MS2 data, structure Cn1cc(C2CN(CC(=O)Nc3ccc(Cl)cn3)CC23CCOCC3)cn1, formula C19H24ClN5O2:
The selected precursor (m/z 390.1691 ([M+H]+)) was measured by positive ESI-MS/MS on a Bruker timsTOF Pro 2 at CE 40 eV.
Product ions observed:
234.1604 (100), 95.0605 (37), 169.0171 (31), 262.1547 (10), 205.1339 (9), 141.0218 (7)
CCS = 197.8
